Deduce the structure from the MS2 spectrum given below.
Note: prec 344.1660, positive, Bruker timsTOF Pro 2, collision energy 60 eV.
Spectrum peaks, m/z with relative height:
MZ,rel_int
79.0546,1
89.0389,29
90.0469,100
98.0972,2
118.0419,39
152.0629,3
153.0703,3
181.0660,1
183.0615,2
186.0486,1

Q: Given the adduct [M+H]+, what is the neutral mass? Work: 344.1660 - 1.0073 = 343.1587 Da.
47 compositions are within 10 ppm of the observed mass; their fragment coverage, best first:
C20H22FNO3 +1.0 ppm, 100%
C17H23F2NO4 -2.3 ppm, 99%
C16H21N7S +2.4 ppm, 99%
C23H21NO2 +4.4 ppm, 99%
C18H19F2N5 -6.2 ppm, 99%
m/z 183.0615 cannot arise from C16H21N7S, but from C20H22FNO3 it is readily C13H8F+.
C20H22FNO3 is favoured by the fragmentation data (+1.0 ppm; RDBE 10).
What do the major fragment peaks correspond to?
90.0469 C7H6+, loss of C13H17FNO3
89.0389 C7H5+, loss of C13H18FNO3
Record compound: (1-{3-[(3-fluorophenoxy)methyl]benzoyl}-2-methylpyrrolidin-2-yl)methanol [C20H22FNO3] CC1(CO)CCCN1C(=O)c1cccc(COc2cccc(F)c2)c1
